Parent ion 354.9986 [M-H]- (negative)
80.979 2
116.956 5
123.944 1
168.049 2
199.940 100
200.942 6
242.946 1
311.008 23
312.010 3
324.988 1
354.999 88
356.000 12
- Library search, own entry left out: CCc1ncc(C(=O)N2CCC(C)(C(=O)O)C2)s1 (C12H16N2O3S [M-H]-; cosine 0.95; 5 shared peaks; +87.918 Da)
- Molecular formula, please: C14H13ClN2O3S2
- Which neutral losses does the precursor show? CO2 (carbon dioxide) to 311.008
- Elucidated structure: CC1(C(=O)O)CCN(C(=O)c2csc(-c3ccc(Cl)s3)n2)C1
- Instrument: Bruker timsTOF Pro 2
- Which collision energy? 20/40/60 eV combined
- Collision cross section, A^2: 195.4
